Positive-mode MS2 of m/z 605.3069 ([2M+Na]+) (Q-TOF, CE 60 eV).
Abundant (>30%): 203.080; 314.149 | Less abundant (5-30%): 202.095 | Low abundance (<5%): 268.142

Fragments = 268.142 C14H19N3NaO+, 202.095 C9H13N3NaO+
Formula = C15H21N3O3
Groups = carboxylic acid; amide; pyrazole
Name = 1-(1-cyclopentyl-1H-pyrazole-3-amido)cyclopentane-1-carboxylic acid
Smiles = O=C(NC1(C(=O)O)CCCC1)c1ccn(C2CCCC2)n1
